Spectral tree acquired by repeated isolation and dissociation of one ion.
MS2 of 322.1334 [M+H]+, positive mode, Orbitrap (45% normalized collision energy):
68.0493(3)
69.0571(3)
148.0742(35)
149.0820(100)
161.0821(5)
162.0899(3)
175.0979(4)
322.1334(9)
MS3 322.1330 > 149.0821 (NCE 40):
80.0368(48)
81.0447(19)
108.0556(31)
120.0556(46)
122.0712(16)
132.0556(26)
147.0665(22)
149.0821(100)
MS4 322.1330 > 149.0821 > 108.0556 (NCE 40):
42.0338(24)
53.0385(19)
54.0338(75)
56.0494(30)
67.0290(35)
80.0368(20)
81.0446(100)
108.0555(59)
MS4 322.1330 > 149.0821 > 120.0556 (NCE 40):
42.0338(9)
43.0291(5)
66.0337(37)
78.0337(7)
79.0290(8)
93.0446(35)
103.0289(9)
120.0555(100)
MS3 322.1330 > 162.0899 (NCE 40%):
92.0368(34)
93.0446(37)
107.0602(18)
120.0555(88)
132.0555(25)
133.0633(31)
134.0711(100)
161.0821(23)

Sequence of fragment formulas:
C14H20N5O2S+ -(C7H11NO2S)-> C7H9N4+ -(C2H3N)-> C5H6N3+
C14H20N5O2S+ -(C7H11NO2S)-> C7H9N4+ -(CH3N)-> C6H6N3+
C14H20N5O2S+ -(C6H10NO2S)-> C8H10N4+
Question: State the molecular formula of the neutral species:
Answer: C14H19N5O2S
Question: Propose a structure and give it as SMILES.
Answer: Cc1cc2c(N3CCN(S(=O)(=O)C4CC4)CC3)nccn2n1
